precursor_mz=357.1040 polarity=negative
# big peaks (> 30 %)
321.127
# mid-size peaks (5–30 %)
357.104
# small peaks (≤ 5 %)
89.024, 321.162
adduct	[M+Cl]-
formula	C16H22N2O3S
groups	amide, sulfonamide, benzene ring
smiles	NS(=O)(=O)Cc1cccc(C(=O)NC2CC23CCCCC3)c1
instrument	Orbitrap ID-X
collision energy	NCE 20
